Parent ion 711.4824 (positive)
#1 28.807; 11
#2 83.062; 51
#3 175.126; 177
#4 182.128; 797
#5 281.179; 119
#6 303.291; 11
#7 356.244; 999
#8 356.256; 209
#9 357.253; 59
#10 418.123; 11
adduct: [2M+H]+
formula: C20H29N5O
smiles: CN1CCOC(CNC(c2cccnc2)C2CCC2)C1c1cncn1C
instrument: Bruker timsTOF Pro 2
collision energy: 40 eV
ccs: 264.1
